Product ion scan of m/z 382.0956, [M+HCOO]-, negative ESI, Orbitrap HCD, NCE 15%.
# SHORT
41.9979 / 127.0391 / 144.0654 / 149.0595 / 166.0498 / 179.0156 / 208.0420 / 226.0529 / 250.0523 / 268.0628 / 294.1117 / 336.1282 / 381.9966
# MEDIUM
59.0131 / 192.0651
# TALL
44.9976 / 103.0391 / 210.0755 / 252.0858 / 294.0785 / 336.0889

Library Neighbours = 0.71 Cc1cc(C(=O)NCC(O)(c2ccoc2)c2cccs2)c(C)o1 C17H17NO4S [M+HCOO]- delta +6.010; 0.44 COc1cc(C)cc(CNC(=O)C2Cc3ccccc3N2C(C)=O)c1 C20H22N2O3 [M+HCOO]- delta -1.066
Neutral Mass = 337.0984
Formula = C16H19NO5S
Fragments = 336.0889 C16H18NO5S-, 210.0755 C10H12NO4-, 44.9976 CHO2-
Diagnostic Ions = 59.0131 = acetate or sugar cross-ring ion; 41.9979 = cyanate
Groups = ester; amide; alcohol; furan; thiophene
Smiles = CC(=O)OC(C)(C)C(=O)NCC(O)(c1ccco1)c1cccs1
